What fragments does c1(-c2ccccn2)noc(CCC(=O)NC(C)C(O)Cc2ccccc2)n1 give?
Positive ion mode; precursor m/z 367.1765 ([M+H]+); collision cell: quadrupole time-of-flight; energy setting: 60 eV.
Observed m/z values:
**STRONG (> 30 %)** 120.056 [C6H6N3+] 91.055 [C7H7+] 78.034 [C5H4N+]
**MEDIUM (5–30 %)** 131.087 [C10H11+] 116.063 [C9H8+] 121.041 129.071 [C10H9+]
**WEAK (≤ 5 %)** 115.054 [C9H7+] 174.067 [C9H8N3O+] 96.045 [C5H6NO+]
